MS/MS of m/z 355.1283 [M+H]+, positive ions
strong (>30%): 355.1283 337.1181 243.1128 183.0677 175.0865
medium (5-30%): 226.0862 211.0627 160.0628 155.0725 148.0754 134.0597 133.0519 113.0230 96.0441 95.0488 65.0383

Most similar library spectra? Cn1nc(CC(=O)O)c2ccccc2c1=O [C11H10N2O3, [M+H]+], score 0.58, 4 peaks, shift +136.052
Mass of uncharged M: 354.1216
Formulas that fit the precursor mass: C8H22F3N6O2PS (-1.3 ppm), C19H18N2O5 (-1.5 ppm), C15H14F4N6 (-1.6 ppm), C12H20F6N2OS (+2.7 ppm); 45 CHNOPSFCl formulas within 5 ppm
State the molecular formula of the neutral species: C19H18N2O5
Precursor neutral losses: H2O (water) to 337.1181
Unsaturation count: 12
Inferred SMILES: COc1ccc(C2=NN(C(=O)C3CC3C(=O)O)C(c3ccco3)C2)cc1
Instrument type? Orbitrap ID-X
Which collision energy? NCE 15/20/30/60 merged
